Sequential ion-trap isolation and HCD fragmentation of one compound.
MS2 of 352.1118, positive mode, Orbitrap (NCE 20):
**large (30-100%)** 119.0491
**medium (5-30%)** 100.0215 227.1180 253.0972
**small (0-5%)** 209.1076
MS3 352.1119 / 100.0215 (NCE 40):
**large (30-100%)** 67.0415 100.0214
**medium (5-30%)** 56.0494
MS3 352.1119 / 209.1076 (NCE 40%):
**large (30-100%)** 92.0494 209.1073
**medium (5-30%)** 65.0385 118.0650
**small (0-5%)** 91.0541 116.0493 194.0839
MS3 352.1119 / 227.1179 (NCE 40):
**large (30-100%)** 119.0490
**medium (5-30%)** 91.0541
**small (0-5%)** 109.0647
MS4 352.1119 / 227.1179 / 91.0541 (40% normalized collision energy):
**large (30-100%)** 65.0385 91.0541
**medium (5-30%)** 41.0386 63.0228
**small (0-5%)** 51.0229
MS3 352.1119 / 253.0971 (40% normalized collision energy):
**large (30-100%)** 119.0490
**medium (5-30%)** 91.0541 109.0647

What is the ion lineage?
C19H18N3O2S+, minus C15H12N2O2 gives C4H6NS+
C19H18N3O2S+, minus C5H5NO2S gives C14H13N2+
C19H18N3O2S+, minus C5H3NOS gives C14H15N2O+, minus C7H8N2O gives C7H7+
C19H18N3O2S+, minus C4H5NS gives C15H13N2O2+
How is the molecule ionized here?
[M+H]+
Candidate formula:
C19H17N3O2S
Any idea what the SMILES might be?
Cc1ccccc1C(=O)Nc1ccccc1NC(=O)Nc1cccs1
